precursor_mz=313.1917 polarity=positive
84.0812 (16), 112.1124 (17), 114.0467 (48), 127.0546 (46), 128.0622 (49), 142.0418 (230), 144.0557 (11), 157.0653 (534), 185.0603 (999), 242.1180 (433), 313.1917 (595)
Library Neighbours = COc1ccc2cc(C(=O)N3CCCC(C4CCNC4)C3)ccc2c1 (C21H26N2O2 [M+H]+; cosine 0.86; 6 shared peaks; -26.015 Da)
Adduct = [M+H]+
Candidate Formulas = C12H24N8S (-0.1 ppm), C19H24N2O2 (+2.1 ppm), C16H28ClF3 (+4.0 ppm); 26 CHNOPSFCl formulas within 10 ppm
Formula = C19H24N2O2
Neutral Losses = C4H9N (pyrrolidine) to 242.1180
Groups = amide, methoxy, tertiary amine, benzene ring, pyrrolidine
Name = 6-methoxy-N-[3-(pyrrolidin-1-yl)propyl]naphthalene-2-carboxamide
Smiles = COc1ccc2cc(C(=O)NCCCN3CCCC3)ccc2c1
Instrument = Bruker timsTOF Pro 2
Collision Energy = 20/40/60 eV combined
Ccs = 180.9
